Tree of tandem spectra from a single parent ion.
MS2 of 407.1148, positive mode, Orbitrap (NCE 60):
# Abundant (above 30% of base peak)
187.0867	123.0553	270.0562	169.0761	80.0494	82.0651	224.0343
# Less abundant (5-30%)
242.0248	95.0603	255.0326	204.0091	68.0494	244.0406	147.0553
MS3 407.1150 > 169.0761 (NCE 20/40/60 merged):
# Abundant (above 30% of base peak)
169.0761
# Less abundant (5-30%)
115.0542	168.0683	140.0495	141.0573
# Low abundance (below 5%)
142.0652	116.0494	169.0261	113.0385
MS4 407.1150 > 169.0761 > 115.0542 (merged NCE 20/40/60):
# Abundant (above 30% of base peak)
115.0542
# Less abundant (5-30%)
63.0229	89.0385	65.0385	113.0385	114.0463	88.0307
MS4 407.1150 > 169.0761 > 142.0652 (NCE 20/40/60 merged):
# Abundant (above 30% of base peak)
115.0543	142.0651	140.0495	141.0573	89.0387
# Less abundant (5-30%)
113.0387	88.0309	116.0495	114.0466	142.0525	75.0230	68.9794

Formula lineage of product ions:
C19H18F3N4OS+ -(C8H9F3N2OS)-> C11H9N2+ -(C2H2N2)-> C9H7+
C19H18F3N4OS+ -(C8H9F3N2OS)-> C11H9N2+ -(CHN)-> C10H8N+
Adduct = [M+H]+
Formula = C19H17F3N4OS
Smiles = C(F)(F)(F)c1ccc2sc(C3CCN(c4ccncc4C(N)=O)CC3)nc2c1
